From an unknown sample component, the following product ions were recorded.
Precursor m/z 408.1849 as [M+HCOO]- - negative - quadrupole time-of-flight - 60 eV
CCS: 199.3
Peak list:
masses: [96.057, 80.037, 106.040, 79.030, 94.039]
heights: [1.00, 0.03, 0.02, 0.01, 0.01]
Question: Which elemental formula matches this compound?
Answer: C18H23F2N5O
Question: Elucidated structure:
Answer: O=C(NCc1nccn1C(F)F)NC1CCCN(Cc2ccccc2)C1
Question: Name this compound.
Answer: 1-(1-benzylpiperidin-3-yl)-3-{[1-(difluoromethyl)-1H-imidazol-2-yl]methyl}urea
